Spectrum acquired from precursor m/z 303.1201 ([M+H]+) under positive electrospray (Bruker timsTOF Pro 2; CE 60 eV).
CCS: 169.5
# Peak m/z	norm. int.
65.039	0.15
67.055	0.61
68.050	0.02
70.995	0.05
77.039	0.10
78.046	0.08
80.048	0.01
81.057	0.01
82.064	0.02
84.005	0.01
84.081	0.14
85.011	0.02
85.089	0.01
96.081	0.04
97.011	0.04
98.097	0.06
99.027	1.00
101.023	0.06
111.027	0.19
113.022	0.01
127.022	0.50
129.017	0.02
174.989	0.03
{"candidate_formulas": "C21H18S (-0.3 ppm), C13H22N2O2S2 (+1.8 ppm), C8H14F4N6O2 (+4.6 ppm), C8H23ClN6S2 (+4.7 ppm), C15H20F2O2S (-7.9 ppm); 45 CHNOPSFCl formulas within 10 ppm", "formula": "C13H22N2O2S2", "smiles": "CNCC1CCN(S(=O)(=O)c2cc(C)c(C)s2)CC1", "name": "({1-[(4,5-dimethylthiophen-2-yl)sulfonyl]piperidin-4-yl}methyl)(methyl)amine"}
